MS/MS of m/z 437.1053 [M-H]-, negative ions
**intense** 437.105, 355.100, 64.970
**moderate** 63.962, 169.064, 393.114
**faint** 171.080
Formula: C19H23ClN4O4S
Smiles: Cc1nn2c(c1-c1ccc(Cl)c(S(=O)(=O)NCCC(C)C)c1)NC(=O)CCC2=O
Instrument: Orbitrap ID-X, MSn scans merged into one pseudo-MS2
Collision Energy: merged NCE 20/40/45/60
